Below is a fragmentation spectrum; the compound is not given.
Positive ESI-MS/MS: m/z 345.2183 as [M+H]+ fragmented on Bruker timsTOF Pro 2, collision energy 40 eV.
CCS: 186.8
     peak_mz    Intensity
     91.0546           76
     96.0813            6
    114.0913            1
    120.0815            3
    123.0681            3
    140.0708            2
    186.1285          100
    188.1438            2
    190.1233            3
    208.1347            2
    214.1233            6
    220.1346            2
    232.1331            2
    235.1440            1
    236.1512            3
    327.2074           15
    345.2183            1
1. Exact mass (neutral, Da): 344.2100
2. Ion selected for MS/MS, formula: C20H29N2O3+
3. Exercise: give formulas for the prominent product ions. 327.2074 C20H27N2O2+, 186.1285 C13H16N+, 91.0546 C7H7+
4. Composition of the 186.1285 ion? C13H16N+
5. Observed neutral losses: H2O (water) to 327.2074
6. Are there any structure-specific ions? 91.0546 = benzyl/tropylium
7. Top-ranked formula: C20H28N2O3
8. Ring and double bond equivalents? 8
9. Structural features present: amide; alcohol; tertiary amine; benzene ring; piperidine
10. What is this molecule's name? 2-(1-benzyl-3-hydroxypiperidin-3-yl)-1-{6-oxa-2-azaspiro[3.4]octan-2-yl}ethan-1-one
11. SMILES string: O=C(CC1(O)CCCN(Cc2ccccc2)C1)N1CC2(CCOC2)C1
